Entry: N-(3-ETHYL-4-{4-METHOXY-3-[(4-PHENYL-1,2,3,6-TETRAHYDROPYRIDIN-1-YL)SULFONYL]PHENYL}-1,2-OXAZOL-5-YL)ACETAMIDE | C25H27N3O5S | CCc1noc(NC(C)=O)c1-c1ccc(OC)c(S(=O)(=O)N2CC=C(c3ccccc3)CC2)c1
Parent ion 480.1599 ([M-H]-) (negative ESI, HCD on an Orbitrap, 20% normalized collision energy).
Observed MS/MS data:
- Dominant [above 30% of base peak]: 323.0694 [C14H15N2O5S-], 480.1587 [C25H26N3O5S-]
- Intermediate [5-30%]: 217.0973 [C12H13N2O2-], 259.1079 [C14H15N2O3-]
